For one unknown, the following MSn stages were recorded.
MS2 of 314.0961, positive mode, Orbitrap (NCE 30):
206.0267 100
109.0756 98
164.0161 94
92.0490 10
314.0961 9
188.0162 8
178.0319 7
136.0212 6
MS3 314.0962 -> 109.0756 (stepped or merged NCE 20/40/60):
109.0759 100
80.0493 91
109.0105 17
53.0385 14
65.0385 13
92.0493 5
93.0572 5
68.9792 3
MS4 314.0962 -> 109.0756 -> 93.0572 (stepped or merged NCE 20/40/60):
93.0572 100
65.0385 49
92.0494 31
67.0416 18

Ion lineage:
C16H16N3O2S+ -(C10H7NO2S)-> C6H9N2+ -(H2N)-> C6H7N+
- Which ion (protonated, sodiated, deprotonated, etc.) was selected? [M+H]+
- Empirical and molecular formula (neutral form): C16H15N3O2S
- Output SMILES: O=C(CC1Sc2ccccc2NC1=O)NCc1cccnc1
